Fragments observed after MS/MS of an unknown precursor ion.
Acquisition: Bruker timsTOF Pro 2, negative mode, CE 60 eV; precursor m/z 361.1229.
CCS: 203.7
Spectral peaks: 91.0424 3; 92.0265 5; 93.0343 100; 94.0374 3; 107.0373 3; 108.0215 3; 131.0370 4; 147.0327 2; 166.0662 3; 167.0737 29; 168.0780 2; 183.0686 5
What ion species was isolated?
[M-H]-
Which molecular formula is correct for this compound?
C18H22N2O4S
Identify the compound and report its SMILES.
CC(C)N(C)S(=O)(=O)c1ccc(NC(=O)COc2ccccc2)cc1
